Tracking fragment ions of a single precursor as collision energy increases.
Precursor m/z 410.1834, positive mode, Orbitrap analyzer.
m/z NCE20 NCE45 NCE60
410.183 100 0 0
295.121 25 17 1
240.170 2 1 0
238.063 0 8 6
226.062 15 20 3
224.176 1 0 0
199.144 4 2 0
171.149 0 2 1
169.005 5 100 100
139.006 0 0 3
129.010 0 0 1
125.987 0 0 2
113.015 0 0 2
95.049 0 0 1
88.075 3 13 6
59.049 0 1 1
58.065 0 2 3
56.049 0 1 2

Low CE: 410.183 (C20H29ClN3O4+) most intense. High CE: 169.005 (C8H6ClO2+) most intense.
Q: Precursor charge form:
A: [M+H]+
Q: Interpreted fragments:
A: 295.121 C15H20ClN2O2+, 226.062 C11H13ClNO2+, 169.005 C8H6ClO2+, 88.075 C4H10NO+
Q: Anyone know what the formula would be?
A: C20H28ClN3O4
Q: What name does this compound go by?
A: 3-[4-(5-CHLORO-2-METHOXYBENZOYL)-1,4-DIAZEPAN-1-YL]-1-(2-METHOXYETHYL)PYRROLIDIN-2-ONE
Q: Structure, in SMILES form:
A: COCCN1CCC(N2CCCN(C(=O)c3cc(Cl)ccc3OC)CC2)C1=O
